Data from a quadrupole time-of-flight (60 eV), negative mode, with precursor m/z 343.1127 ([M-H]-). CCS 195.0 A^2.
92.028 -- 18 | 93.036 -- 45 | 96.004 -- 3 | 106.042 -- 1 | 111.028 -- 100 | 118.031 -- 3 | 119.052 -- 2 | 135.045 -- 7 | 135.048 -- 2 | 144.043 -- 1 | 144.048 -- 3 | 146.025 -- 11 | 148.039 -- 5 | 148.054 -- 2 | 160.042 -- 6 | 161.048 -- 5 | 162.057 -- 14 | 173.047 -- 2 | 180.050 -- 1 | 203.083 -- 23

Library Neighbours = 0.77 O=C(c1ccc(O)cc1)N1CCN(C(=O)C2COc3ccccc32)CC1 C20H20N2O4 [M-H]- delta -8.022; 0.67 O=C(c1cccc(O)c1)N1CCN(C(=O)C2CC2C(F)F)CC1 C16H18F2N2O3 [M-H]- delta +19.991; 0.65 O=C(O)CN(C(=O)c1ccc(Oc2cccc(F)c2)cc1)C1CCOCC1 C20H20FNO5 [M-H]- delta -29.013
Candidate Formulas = C18H17F5O (+0.1 ppm), C18H20N2O3S (+1.5 ppm), C11H14F6N6 (+4.5 ppm); 82 CHNOPSFCl formulas within 10 ppm
Formula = C18H20N2O3S
Rdbe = 10
Smiles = CCc1ccc(C(=O)N2CCN(C(=O)c3cccc(O)c3)CC2)s1
